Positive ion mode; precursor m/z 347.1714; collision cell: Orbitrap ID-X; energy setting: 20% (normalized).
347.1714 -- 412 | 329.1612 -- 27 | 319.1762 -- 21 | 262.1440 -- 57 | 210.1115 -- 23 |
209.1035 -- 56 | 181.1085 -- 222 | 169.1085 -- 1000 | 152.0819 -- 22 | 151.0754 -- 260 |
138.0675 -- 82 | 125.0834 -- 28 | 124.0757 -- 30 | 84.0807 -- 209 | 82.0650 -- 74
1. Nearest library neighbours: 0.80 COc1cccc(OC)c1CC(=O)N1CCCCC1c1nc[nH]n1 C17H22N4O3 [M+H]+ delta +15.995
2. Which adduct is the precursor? [M+H]+
3. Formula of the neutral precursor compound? C17H22N4O4
4. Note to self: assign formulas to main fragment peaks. 181.1085 C8H13N4O+, 169.1085 C7H13N4O+, 151.0754 C9H11O2+
5. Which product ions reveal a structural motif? 84.0807 = tetrahydropyridinium (piperidine type)
6. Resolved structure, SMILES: CCOc1ccc(OCC(=O)N2CCC(n3cn[nH]c3=O)CC2)cc1
